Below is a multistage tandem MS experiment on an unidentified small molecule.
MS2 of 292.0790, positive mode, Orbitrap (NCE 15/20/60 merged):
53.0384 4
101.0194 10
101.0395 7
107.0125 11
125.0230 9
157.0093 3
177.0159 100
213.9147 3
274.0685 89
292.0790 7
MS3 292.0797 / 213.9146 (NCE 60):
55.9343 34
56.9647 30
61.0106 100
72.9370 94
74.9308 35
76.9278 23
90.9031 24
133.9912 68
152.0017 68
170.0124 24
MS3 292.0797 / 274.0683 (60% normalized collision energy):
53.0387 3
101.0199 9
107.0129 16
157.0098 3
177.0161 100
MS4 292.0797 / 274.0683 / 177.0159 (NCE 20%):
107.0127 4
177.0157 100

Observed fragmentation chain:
C12H13F3NO4+, minus H2O gives C12H11F3NO3+, minus C5H7NO gives C7H4F3O2+
1. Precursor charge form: [M+H]+
2. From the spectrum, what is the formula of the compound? C12H12F3NO4
3. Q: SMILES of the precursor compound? C(=O)(O)C1(CNC(=O)c2c(C(F)(F)F)coc2C)CC1
